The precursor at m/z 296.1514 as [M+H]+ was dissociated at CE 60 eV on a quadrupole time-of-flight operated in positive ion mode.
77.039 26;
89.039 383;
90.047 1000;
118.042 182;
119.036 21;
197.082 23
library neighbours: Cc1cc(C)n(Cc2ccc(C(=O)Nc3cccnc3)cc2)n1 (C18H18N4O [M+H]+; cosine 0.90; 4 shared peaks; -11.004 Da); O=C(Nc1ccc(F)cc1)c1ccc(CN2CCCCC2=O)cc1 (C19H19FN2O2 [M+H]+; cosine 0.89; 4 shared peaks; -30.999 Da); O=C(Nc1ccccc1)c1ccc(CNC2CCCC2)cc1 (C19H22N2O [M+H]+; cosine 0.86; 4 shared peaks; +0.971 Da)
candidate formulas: C16H17N5O (+2.8 ppm), C12H22FNO6 (+3.4 ppm), C15H22ClN3O (-3.4 ppm), C13H27ClNO2P (-9.0 ppm); 20 CHNOPSFCl formulas within 10 ppm
formula: C16H17N5O
diagnostic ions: 77.039 = phenyl
smiles: N#Cc1cnn(C(=O)c2ccc(CN3CCCC3)cc2)c1N
